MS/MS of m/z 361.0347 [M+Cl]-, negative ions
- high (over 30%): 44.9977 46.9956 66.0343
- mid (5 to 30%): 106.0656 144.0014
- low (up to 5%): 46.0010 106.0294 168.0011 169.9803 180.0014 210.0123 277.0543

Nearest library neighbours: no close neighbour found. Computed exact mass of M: 326.0656. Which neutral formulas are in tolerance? C15H16ClFN2OS (-0.9 ppm), C18H15ClN2S (+2.6 ppm), C10H10F4N4O4 (+4.5 ppm), C16H11FN4OS (+4.7 ppm); 44 CHNOPSFCl formulas within 5 ppm. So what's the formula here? C15H16ClFN2OS. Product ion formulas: 277.0543 C14H11ClFN2O-, 106.0656 C7H8N-, 66.0343 C4H4N-, 46.9956 CH3S-. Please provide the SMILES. c1ccn(C(CCSC)C(=O)Nc2ccc(F)c(Cl)c2)c1. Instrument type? Orbitrap ID-X. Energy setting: 60% (normalized).
